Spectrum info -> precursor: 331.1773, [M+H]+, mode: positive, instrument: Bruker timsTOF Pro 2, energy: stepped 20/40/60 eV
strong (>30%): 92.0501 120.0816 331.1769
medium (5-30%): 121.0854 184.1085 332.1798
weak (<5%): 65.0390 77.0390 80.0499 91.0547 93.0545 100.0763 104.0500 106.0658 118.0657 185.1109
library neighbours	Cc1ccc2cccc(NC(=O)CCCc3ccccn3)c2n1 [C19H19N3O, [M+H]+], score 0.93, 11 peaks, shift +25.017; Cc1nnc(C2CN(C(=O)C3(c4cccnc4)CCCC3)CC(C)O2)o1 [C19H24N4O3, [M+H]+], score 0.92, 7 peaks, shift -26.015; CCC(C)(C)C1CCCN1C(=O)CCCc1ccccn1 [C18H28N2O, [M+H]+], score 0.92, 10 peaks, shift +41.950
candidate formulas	C12H25F3N4OS (-0.3 ppm), C17H22N4O3 (+2.5 ppm), C11H23N8O2P (+5.6 ppm), C12H28F2N4S2 (-7.0 ppm); 39 CHNOPSFCl formulas within 10 ppm
formula	C17H22N4O3
fragments	184.1085 C8H14N3O2+; 120.0816 C8H10N+; 100.0763 C5H10NO+; 92.0501 C6H6N+; 80.0499 C5H6N+
diagnostic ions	100.0763 = methylene-morpholinium
groups	amide; pyridine; morpholine
smiles	Cc1nnc(C2CN(C(=O)C(C)(C)c3cccnc3)CC(C)O2)o1
name	2-methyl-1-[(2R,6R)-2-methyl-6-(5-methyl-1,3,4-oxadiazol-2-yl)morpholin-4-yl]-2-(pyridin-3-yl)propan-1-one
